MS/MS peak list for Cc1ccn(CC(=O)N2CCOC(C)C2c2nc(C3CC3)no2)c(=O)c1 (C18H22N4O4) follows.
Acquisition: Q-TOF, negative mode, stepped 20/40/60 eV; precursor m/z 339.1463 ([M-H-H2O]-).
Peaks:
125.0359 (1.000) = C5H5N2O2-
129.0578 (0.098)
130.0665 (0.507)
169.0754 (0.022)
213.1038 (0.915) = C13H13N2O-
339.1464 (0.049) = C18H19N4O3-
